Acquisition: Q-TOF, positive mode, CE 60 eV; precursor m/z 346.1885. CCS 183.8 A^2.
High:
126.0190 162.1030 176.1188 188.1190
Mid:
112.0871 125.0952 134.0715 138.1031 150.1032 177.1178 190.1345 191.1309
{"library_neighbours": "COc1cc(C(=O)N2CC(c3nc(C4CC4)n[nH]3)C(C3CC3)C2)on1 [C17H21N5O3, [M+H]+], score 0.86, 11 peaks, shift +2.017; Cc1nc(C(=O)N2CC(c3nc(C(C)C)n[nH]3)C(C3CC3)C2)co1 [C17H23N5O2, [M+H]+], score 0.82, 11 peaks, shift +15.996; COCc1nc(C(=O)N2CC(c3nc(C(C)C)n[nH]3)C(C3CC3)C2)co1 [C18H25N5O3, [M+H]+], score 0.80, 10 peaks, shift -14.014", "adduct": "[M+H]+", "candidate_formulas": "C14H30ClF2N3S (-1.4 ppm), C17H23N5O3 (+3.3 ppm), C11H28ClN5O5 (+9.6 ppm); 37 CHNOPSFCl formulas within 10 ppm", "formula": "C17H23N5O3", "fragments": "188.1190 C11H14N3+, 176.1188 C10H14N3+, 162.1030 C9H12N3+, 150.1032 C8H12N3+, 126.0190 C5H4NO3+", "smiles": "COc1cc(C(=O)N2CC(c3nc(C(C)C)n[nH]3)C(C3CC3)C2)on1"}
